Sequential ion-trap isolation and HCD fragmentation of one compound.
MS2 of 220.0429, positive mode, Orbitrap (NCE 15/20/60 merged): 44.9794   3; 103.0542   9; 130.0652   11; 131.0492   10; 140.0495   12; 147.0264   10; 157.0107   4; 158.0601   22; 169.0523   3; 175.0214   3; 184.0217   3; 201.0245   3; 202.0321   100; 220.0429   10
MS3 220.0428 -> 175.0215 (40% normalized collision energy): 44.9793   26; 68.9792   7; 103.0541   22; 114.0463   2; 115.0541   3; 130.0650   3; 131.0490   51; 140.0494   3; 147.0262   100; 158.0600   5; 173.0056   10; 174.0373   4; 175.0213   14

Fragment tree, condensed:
C11H10NO2S+ -(CH3NO)-> C10H7OS+
1. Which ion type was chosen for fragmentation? [M+H]+
2. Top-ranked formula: C11H9NO2S
3. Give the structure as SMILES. O=C(O)c1ncsc1Cc1ccccc1
